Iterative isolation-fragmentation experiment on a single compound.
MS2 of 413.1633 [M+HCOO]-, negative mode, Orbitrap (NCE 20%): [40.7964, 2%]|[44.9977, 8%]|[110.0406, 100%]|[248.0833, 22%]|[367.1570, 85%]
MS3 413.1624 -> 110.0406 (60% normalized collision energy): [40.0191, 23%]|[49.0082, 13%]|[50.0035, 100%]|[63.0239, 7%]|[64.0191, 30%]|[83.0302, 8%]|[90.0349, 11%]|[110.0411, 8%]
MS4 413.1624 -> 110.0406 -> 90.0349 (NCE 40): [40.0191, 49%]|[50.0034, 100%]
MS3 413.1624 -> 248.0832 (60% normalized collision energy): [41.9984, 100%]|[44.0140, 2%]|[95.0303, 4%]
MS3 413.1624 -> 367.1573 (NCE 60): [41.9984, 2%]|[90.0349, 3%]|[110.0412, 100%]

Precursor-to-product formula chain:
C21H22FN4O4- -(C15H17N3O4)-> C6H5FN- -(FH)-> C6H4N-
C21H22FN4O4- -(CH2O2)-> C20H20FN4O2-
{"formula": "C20H21FN4O2", "smiles": "c12ccccc1CCN2C(=O)N1CCC(NC(=O)Nc2ccc(F)cc2)C1"}
